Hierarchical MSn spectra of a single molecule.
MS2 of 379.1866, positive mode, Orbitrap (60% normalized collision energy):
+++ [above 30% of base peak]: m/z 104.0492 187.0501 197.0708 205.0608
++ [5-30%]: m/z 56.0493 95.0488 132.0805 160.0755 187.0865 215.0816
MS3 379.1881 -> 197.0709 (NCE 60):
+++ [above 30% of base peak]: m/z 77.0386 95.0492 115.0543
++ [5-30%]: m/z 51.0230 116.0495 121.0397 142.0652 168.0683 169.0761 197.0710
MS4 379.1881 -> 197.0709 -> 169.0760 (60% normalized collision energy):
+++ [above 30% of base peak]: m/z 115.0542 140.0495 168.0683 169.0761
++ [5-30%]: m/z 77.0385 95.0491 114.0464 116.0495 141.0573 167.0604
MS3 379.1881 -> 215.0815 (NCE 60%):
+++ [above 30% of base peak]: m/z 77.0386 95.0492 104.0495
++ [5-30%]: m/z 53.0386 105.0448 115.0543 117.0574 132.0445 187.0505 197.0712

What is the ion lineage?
C20H23N6O2+ -(C8H14N4O)-> C12H9N2O+ -(CO)-> C11H9N2+
C20H23N6O2+ -(C8H12N4)-> C12H11N2O2+
Q: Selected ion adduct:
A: [M+H]+
Q: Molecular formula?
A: C20H22N6O2
Q: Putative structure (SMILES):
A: CCOc1cn(-c2ccccc2)nc1C(=O)N1CCN(c2ncccn2)CC1
